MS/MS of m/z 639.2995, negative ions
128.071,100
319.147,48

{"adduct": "[2M-H]-", "neutral_mass": "320.1536", "formula": "C17H21FN2O3", "precursor_ion": "C34H41F2N4O6-", "fragments": "128.071 C6H10NO2-", "smiles": "O=C(O)C1CCCN(C(=O)NC2CC(c3cccc(F)c3)C2)C1", "instrument": "Bruker timsTOF Pro 2", "collision_energy": "40 eV", "ccs": "255.4"}
